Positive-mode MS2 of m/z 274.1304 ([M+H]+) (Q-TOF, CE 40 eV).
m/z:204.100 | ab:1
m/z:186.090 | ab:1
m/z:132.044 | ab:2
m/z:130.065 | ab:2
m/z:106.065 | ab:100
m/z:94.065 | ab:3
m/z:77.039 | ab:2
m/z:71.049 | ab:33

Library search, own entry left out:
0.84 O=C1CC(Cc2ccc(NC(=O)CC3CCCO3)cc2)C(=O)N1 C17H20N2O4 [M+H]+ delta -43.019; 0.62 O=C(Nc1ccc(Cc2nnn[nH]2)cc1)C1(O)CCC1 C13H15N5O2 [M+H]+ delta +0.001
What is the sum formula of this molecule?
C13H15N5O2
Peak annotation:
106.065 C7H8N+, 94.065 C6H8N+, 71.049 C4H7O+
If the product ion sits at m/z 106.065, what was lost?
C6H8N4O2
Exam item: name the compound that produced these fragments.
N-{4-[(1H-1,2,3,4-tetrazol-5-yl)methyl]phenyl}oxolane-2-carboxamide
Output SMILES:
C1CCOC1C(=O)Nc1ccc(Cc2nnn[nH]2)cc1
